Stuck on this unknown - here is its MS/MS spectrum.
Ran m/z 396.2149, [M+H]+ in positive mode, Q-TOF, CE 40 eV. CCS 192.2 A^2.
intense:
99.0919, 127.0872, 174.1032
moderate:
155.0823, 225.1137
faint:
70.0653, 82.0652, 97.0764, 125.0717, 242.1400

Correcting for [M+H]+, the parent compound comes out at 396.2149 - 1.0073 = 395.2076 Da.
Of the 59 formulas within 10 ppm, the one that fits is C20H25N7O2 (+1.6 ppm, RDBE 12).
Formulas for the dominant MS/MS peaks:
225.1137 C13H13N4+, loss of C7H13N3O2
174.1032 C10H12N3+, loss of C10H14N4O2
155.0823 C7H11N2O2+, loss of C13H15N5
127.0872 C6H11N2O+, loss of C14H15N5O
99.0919 C5H11N2+, loss of C15H15N5O2
Substructure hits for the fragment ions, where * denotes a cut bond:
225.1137 *c1nc2ccccc2n1CCCn1ccnc1
174.1032 *CCCn1c(N*)nc2ccccc21
155.0823 *C(=O)C(C)N1CCNCC1=O
127.0872 *C(C)N1CCNCC1=O
Top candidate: N-{1-[3-(1H-imidazol-1-yl)propyl]-1H-1,3-benzodiazol-2-yl}-2-(2-oxopiperazin-1-yl)propanamide, C20H25N7O2, SMILES N(C(=O)C(C)N1CCNCC1=O)c1nc2ccccc2n1CCCn1ccnc1
